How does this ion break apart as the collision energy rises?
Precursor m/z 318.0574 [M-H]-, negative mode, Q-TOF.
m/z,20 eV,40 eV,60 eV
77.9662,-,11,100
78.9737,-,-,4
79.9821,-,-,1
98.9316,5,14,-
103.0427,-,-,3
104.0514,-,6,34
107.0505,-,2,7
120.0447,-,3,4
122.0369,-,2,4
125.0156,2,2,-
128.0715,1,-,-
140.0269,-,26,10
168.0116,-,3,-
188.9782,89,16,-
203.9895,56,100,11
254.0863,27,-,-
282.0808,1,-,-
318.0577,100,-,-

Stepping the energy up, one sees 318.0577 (C13H17ClNO4S-) lose its lead to 77.9662 (NO2S-).
- Determine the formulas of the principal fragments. 254.0863 C12H16NO3S-; 203.9895 C7H7ClNO2S-; 188.9782 C7H6ClO2S-; 77.9662 NO2S-
- Give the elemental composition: C13H18ClNO4S
- Predicted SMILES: Cc1cccc(S(=O)(=O)NC(CC(C)C)C(=O)O)c1Cl
